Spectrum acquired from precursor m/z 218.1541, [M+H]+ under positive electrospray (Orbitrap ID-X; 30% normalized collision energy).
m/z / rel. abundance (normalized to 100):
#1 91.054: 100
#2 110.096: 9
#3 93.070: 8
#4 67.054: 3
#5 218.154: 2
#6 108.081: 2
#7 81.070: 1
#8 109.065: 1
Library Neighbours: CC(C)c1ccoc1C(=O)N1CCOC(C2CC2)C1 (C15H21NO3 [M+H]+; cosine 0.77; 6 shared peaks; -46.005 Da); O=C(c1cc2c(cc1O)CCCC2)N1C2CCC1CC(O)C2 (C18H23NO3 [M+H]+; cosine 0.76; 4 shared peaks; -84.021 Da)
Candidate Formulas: C14H19NO (+0.7 ppm), C11H20FNO2 (-4.5 ppm)
Formula: C14H19NO
Fragments: 110.096 C7H12N+, 93.070 C7H9+, 91.054 C7H7+
Diagnostic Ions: 91.054 = benzyl/tropylium
Smiles: NC1C2CCCC2C1OCc1ccccc1
